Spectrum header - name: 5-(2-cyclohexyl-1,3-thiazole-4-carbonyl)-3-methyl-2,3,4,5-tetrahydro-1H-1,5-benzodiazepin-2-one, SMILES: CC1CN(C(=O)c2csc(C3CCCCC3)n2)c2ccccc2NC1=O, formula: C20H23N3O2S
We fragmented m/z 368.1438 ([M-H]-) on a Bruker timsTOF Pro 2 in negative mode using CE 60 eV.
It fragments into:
<pre>
157.076 -- 1.000
133.039 -- 0.234
166.071 -- 0.154
142.053 -- 0.131
201.066 -- 0.086
224.082 -- 0.050
141.046 -- 0.040
225.114 -- 0.040
213.061 -- 0.038
164.987 -- 0.038
179.057 -- 0.038
259.075 -- 0.038
304.053 -- 0.038
194.078 -- 0.035
145.042 -- 0.032
188.030 -- 0.031
267.018 -- 0.031
239.028 -- 0.031
166.065 -- 0.029
</pre>
CCS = 194.3
